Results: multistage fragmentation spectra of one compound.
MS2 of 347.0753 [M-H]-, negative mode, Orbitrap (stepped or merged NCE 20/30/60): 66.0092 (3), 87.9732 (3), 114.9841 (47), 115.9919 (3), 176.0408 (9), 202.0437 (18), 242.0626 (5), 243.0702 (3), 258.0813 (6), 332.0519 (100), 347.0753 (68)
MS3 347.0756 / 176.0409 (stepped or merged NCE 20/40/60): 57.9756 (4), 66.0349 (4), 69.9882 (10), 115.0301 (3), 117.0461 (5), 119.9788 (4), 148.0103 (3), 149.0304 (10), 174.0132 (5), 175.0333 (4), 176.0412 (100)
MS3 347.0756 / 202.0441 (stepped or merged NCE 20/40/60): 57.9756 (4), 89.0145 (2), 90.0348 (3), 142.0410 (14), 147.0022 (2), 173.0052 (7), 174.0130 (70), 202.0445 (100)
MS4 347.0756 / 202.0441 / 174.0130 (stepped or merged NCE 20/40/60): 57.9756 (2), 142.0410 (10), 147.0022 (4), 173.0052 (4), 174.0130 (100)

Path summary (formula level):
C14H15N6OS2-, minus C5H7N4OS gives C9H8N2S-
C14H15N6OS2-, minus C4H7N3OS gives C10H8N3S-, minus C2H4 gives C8H4N3S-
formula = C14H16N6OS2
smiles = C[S+]([O-])c1nncn1Cc1nc(N)c2c3c(sc2n1)CCCC3
